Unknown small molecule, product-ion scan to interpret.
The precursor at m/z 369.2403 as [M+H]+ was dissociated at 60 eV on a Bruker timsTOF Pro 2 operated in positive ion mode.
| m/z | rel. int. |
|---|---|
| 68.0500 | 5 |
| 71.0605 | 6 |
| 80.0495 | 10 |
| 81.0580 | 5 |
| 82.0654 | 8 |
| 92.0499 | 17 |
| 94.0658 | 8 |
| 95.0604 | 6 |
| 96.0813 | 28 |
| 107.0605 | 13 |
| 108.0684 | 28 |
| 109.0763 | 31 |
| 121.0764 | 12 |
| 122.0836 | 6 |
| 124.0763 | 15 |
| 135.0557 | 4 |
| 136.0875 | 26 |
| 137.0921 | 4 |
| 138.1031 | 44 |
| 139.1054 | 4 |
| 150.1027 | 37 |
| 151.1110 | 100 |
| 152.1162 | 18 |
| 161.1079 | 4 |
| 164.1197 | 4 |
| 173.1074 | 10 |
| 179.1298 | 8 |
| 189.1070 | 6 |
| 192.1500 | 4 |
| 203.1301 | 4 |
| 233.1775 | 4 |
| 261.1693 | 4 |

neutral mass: 368.2325
fragments: 150.1027 C8H12N3+; 138.1031 C7H12N3+; 109.0763 C6H9N2+; 108.0684 C6H8N2+; 96.0813 C6H10N+
formula: C20H28N6O
rdbe: 10
name: 1-{[2-(dimethylamino)-6-methylpyrimidin-4-yl]methyl}-N-(5-methylpyridin-2-yl)piperidine-4-carboxamide
smiles: Cc1ccc(NC(=O)C2CCN(Cc3cc(C)nc(N(C)C)n3)CC2)nc1
